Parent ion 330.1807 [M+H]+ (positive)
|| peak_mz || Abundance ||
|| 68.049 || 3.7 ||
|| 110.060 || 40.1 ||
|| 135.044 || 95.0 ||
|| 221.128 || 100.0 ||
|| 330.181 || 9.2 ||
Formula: C18H23N3O3
Precursor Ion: C18H24N3O3+
Groups: amide; methoxy; tertiary amine; benzene ring; piperazine
Smiles: COc1ccccc1C(=O)N1CCN(Cc2c(C)noc2C)CC1
Instrument: Orbitrap ID-X
Collision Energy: 20% (normalized)
